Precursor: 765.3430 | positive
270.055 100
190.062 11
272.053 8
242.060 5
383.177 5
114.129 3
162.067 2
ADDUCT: [2M+H]+
FORMULA: C17H26N4O4S
SMILES: CC1CCC(NC(=O)Cn2cnc3c(c2=O)CCN(S(C)(=O)=O)C3)CC1
INSTRUMENT: Bruker timsTOF Pro 2
COLLISION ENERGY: 60 eV
CCS: 273.9
